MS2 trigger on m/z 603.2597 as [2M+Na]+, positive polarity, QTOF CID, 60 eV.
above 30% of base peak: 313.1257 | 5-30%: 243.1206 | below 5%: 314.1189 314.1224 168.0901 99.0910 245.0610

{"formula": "C12H17F3N4O", "smiles": "Cc1cc(C(=O)NC2CCC(C(F)(F)F)N(C)C2)[nH]n1"}
